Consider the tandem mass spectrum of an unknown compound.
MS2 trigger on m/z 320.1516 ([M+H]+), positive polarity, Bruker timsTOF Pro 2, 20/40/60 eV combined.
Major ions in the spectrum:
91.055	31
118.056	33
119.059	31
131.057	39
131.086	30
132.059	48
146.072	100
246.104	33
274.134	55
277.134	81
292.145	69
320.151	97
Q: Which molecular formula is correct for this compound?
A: C18H17N5O
Q: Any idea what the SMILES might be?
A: c1ccc(-n2nnnc2N2CCC3(C2)OCc2ccccc23)cc1
